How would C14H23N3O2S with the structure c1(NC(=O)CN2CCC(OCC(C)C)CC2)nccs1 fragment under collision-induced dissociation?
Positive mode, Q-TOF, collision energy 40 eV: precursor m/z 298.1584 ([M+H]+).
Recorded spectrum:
m/z:198.1497, i:8, ann:C11H20NO2+
m/z:170.1546, i:20, ann:C10H20NO+
m/z:114.0920, i:100, ann:C6H12NO+
m/z:101.0173, i:6, ann:C3H5N2S+
m/z:98.0970, i:70, ann:C6H12N+
m/z:96.0813, i:15, ann:C6H10N+
m/z:70.0653, i:9, ann:C4H8N+
CCS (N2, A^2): 175.2
